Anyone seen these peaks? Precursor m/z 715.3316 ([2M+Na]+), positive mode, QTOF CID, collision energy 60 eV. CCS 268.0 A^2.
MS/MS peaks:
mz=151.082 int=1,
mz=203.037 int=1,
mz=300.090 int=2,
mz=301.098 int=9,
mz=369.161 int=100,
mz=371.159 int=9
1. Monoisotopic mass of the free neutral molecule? 346.1715
2. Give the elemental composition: C19H26N2O2S
3. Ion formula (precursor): C38H52N4NaO4S2+
4. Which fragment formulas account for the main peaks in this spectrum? 301.098 C14H18N2NaO2S+
5. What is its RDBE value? 8
6. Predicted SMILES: C(=O)(NCC(=O)N1CCCC1)c1cc(C)ccc1SC1CCCC1
7. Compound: 2-(cyclopentylsulfanyl)-5-methyl-N-[2-oxo-2-(pyrrolidin-1-yl)ethyl]benzamide
